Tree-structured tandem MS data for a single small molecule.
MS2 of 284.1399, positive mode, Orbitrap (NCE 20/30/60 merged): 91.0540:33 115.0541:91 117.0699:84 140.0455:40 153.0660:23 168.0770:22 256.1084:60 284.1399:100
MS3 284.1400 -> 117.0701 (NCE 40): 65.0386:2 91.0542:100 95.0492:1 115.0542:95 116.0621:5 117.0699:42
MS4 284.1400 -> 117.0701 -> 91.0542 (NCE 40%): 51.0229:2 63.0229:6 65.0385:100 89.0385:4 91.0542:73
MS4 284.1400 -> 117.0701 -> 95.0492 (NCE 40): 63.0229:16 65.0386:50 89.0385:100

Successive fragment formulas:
C16H18N3O2+ -(C7H9N3O2)-> C9H9+ -(C2H2)-> C7H7+
Q: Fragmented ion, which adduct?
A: [M+H]+
Q: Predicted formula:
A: C16H17N3O2
Q: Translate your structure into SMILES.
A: CCOC(=O)c1cnc(NC2(c3ccccc3)CC2)nc1
